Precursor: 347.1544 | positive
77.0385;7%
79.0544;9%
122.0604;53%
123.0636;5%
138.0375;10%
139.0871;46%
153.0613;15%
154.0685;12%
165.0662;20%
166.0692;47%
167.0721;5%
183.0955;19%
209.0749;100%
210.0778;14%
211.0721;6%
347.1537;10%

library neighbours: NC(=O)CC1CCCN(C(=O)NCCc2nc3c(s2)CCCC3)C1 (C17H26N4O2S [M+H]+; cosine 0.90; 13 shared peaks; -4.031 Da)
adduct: [M+H]+
neutral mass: 346.1463
formula: C17H22N4O2S
fragments: 209.0749 C10H13N2OS+; 166.0692 C9H12NS+; 165.0662 C8H9N2O2+; 139.0871 C7H11N2O+; 122.0604 C7H8NO+
smiles: COc1cccc(CNC(=O)NCCc2nc3c(s2)CCCC3)n1
instrument: Bruker timsTOF Pro 2
collision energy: 20/40/60 eV combined
ccs: 183.1
